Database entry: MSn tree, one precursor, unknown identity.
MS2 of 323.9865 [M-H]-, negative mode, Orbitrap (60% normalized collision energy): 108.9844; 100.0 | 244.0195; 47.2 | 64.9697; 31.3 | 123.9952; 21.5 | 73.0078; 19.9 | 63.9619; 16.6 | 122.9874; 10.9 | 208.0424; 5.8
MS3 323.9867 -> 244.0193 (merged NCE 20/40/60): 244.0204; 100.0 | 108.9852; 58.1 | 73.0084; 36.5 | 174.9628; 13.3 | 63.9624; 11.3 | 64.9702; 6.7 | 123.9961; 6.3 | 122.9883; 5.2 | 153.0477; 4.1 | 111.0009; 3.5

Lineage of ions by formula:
C11H12Cl2NO4S- -(CHClO2)-> C10H11ClNO2S-
Q: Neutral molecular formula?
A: C11H13Cl2NO4S
Q: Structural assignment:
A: C(=O)(O)c1cc(S(=O)(=O)NCC(C)C)c(Cl)cc1Cl
